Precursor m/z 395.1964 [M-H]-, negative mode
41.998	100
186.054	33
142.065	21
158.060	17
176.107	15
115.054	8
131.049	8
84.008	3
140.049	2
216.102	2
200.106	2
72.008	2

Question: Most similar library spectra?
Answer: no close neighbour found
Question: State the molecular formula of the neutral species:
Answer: C23H28N2O4
Question: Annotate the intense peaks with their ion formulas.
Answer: 186.054 C11H8NO2-; 176.107 C11H14NO-; 158.060 C10H8NO-; 142.065 C10H8N-; 131.049 C9H7O-; 115.054 C9H7-; 41.998 CNO-
Question: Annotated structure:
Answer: COC(=O)CNC(=O)C(Cc1ccccc1)NC(=O)c1ccc(C(C)(C)C)cc1
Question: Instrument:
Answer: Orbitrap ID-X
Question: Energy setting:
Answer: NCE 60%
